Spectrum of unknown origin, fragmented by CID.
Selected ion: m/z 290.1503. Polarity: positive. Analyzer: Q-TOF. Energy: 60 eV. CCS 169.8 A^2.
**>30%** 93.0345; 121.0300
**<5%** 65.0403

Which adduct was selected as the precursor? [M+H]+. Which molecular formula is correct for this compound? C15H19N3O3. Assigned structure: O=C(NC1CC1)N1CCN(C(=O)c2cccc(O)c2)CC1.
